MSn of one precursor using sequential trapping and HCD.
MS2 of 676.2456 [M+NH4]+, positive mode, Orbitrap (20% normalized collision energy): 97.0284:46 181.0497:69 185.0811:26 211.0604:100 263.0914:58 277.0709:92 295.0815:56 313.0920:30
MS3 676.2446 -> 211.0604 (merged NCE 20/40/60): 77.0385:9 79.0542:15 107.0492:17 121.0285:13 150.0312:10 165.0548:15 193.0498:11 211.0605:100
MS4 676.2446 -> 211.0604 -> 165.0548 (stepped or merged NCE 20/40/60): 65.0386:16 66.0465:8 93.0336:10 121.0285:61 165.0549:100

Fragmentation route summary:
C29H42NO17+ -(C19H31NO12)-> C10H11O5+ -(CH2O2)-> C9H9O3+
Anyone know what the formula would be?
C29H38O17
What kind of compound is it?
Phenylpropanoids and polyketides > Tannins > Hydrolyzable tannins
Canonical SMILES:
COc1cc(C(=O)OCC2(O)COC(OCC3OC(Oc4c(OC)cc(CO)cc4OC)C(O)C(O)C3O)C2O)cc(OC)c1O
